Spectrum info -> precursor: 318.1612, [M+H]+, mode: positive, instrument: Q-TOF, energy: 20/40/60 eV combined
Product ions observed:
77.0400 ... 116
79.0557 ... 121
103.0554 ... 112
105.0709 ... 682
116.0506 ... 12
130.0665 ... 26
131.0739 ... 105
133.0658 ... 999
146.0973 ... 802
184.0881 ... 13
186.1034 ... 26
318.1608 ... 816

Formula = C20H19N3O
Name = N,2,3-trimethyl-N-(6-phenylpyridazin-3-yl)benzamide
Smiles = Cc1cccc(C(=O)N(C)c2ccc(-c3ccccc3)nn2)c1C
